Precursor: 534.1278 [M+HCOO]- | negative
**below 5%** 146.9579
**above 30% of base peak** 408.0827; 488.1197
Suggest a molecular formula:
C25H23N5O2S2
Calculated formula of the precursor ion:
C26H24N5O4S2-
Major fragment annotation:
488.1197 C25H22N5O2S2-
Present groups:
aniline nitrogen, nitrile, sulfonamide, benzene ring, thiophene, imidazole
Tentative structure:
N#Cc1ccc2c(c1)CN(S(=O)(=O)c1cccs1)C(Cc1ccccc1)CN2Cc1cnc[nH]1
Which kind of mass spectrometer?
Orbitrap ID-X
CE:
NCE 15
